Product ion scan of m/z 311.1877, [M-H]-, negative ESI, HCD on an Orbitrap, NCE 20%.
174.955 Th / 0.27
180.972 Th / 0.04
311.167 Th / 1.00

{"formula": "C18H24N4O"}
